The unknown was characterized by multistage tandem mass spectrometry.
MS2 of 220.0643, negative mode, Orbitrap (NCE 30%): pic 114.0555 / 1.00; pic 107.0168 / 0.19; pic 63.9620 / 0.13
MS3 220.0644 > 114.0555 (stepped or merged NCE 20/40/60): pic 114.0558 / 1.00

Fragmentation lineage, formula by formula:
C8H14NO4S- -(C3H6O2S)-> C5H8NO2-
1. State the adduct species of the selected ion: [M-H]-
2. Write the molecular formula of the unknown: C8H15NO4S
3. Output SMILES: CCCS(=O)(=O)N1CCCC1C(=O)O
